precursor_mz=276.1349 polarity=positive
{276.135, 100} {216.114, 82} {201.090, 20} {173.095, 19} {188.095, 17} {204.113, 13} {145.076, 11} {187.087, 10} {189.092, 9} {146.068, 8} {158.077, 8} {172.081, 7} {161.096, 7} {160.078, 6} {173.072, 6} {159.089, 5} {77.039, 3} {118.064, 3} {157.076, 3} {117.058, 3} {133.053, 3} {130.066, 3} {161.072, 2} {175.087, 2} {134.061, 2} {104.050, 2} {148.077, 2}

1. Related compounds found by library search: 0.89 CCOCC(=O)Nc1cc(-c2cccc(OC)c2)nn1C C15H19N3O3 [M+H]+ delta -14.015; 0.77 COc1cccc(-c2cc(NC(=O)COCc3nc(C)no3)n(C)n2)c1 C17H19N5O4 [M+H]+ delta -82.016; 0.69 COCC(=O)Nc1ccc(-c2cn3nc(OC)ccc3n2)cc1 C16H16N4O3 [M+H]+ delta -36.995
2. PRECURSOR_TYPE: [M+H]+
3. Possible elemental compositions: C6H19ClFN7O2 (+1.3 ppm), C14H17N3O3 (+2.3 ppm), C13H22ClNO3 (-4.4 ppm), C11H21N3O3S (-10.0 ppm); 17 CHNOPSFCl formulas within 10 ppm
4. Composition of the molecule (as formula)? C14H17N3O3
5. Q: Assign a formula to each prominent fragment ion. 216.114 C12H14N3O+; 204.113 C11H14N3O+; 188.095 C11H12N2O+; 187.087 C11H11N2O+; 145.076 C9H9N2+
6. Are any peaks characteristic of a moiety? 77.039 = phenyl
7. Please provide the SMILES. COCC(=O)Nc1cc(-c2cccc(OC)c2)nn1C
8. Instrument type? Bruker timsTOF Pro 2
9. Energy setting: 20/40/60 eV combined
10. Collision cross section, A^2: 167.9
